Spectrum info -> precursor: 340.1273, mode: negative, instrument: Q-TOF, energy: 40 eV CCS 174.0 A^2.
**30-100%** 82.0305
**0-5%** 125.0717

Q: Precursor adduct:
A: [M-H]-
Q: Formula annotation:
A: C16H18F3N3O2
Q: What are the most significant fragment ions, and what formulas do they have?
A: 125.0717 C6H9N2O-
Q: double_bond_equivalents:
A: 8
Q: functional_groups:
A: urea, benzene ring, trifluoromethyl
Q: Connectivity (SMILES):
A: Cc1cc(CN(C)C(=O)NC(Cc2ccccc2)C(F)(F)F)no1
